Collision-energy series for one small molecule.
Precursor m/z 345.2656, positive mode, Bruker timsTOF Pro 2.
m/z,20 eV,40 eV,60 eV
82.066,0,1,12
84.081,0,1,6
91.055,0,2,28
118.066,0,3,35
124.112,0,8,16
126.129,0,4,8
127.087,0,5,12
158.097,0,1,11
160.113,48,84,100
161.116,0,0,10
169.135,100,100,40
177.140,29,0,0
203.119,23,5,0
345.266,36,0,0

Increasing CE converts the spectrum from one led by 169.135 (C9H17N2O+) to one led by 160.113 (C11H14N+).
{"adduct": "[M+H]+", "fragments": "203.119 C12H15N2O+, 177.140 C11H17N2+, 169.135 C9H17N2O+, 160.113 C11H14N+, 158.097 C11H12N+, 127.087 C6H11N2O+, 124.112 C8H14N+, 118.066 C8H8N+", "formula": "C20H32N4O", "smiles": "CCCN1CCC(CNC(=O)NCc2ccccc2N2CCCC2)C1", "name": "3-[(1-propylpyrrolidin-3-yl)methyl]-1-{[2-(pyrrolidin-1-yl)phenyl]methyl}urea"}
